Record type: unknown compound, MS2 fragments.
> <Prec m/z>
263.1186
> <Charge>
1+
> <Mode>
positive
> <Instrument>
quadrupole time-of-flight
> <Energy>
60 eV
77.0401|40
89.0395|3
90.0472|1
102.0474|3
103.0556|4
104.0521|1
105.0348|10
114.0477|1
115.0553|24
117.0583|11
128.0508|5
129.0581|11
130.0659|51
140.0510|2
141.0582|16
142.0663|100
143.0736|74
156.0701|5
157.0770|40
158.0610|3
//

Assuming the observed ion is [M+H]+, M is 263.1186 - 1.0073 = 262.1113 Da.
Accurate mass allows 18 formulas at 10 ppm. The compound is C17H14N2O (+2.7 ppm, 12 rings plus double bonds).
Going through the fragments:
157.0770 C10H9N2+, loss of C7H6O
143.0736 C10H9N+, loss of C7H6NO
142.0663 C10H8N+, loss of C7H7NO
130.0659 C9H8N+, loss of C8H7NO
77.0401 C6H5+, loss of C11H10N2O; phenyl
Structure: O=C(NCc1ccc2ncccc2c1)c1ccccc1 (C17H14N2O).
